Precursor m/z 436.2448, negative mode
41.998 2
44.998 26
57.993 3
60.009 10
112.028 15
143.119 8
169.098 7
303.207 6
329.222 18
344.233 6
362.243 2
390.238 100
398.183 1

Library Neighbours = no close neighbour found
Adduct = [M+HCOO]-
Candidate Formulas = C16H34ClN7O2 (+0.9 ppm), C21H33N3O4 (-1.3 ppm), C14H33N9O2S (-3.1 ppm); 17 CHNOPSFCl formulas within 5 ppm
Formula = C21H33N3O4
Precursor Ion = C22H34N3O6-
Fragments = 390.238 C21H32N3O4-, 329.222 C20H29N2O2-, 112.028 C4H4N2O2-, 60.009 CH2NO2-, 44.998 CHO2-
Class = Organic acids and derivatives > Peptidomimetics > Hybrid peptides
Smiles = CNC(=O)C(NC(=O)C(CCCc1ccccc1)C(C)N(O)C=O)C(C)(C)C
Instrument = Orbitrap ID-X, MSn scans merged into one pseudo-MS2
Collision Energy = stepped or merged NCE 15/20/40/60
